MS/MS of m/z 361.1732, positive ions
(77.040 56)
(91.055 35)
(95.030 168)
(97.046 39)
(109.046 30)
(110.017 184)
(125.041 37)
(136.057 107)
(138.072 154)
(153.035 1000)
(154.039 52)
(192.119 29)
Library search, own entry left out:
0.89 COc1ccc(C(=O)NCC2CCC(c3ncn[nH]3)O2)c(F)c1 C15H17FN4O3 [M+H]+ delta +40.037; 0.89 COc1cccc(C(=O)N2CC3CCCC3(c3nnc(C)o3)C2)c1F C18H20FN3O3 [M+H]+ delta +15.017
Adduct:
[M+H]+
Elemental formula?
C20H22F2N2O2
Identify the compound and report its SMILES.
COc1ccc(C(=O)NC2CCN(c3cc(C)ccc3F)CC2)c(F)c1
Instrument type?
Bruker timsTOF Pro 2
Collision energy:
60 eV
CCS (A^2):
185.5
